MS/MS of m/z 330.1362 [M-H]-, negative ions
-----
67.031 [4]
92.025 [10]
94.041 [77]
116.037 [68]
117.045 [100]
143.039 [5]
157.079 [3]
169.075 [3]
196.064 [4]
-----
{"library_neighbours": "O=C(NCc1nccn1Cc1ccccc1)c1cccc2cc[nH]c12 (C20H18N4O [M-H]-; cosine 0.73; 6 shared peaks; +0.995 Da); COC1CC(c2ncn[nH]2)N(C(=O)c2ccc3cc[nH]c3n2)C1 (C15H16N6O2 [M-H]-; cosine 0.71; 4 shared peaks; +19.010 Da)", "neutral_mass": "331.1433", "candidate_formulas": "C19H17N5O (+0.5 ppm), C17H22N3O2P (-4.5 ppm), C16H23F2NO2S (+5.2 ppm), C11H18FN7O4 (+9.2 ppm); 43 CHNOPSFCl formulas within 10 ppm", "formula": "C19H17N5O", "fragments": "117.045 C7H5N2-; 116.037 C7H4N2-; 94.041 C4H4N3-", "rdbe": "14", "smiles": "O=C(NCc1nccn1Cc1ccccc1)c1cccc2cn[nH]c12", "instrument": "Bruker timsTOF Pro 2", "collision_energy": "60 eV", "ccs": "176.4"}
